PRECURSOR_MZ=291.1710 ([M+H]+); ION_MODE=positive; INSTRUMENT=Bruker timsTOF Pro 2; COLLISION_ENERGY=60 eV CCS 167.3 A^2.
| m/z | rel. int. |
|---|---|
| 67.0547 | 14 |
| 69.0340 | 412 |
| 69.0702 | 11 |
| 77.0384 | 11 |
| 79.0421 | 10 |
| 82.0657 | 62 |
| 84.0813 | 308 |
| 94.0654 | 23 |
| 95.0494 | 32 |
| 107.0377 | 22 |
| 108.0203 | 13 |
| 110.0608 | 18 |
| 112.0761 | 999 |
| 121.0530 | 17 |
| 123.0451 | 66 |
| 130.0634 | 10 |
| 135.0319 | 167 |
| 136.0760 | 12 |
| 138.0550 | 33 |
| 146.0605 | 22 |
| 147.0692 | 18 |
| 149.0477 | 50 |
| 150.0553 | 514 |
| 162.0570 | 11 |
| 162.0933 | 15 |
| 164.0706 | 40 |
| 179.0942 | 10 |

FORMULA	C16H22N2O3
SMILES	COc1ccc2c(c1)N(CCN1CCCC1=O)CC(C)O2
NAME	1-[2-(6-methoxy-2-methyl-3,4-dihydro-2H-1,4-benzoxazin-4-yl)ethyl]pyrrolidin-2-one
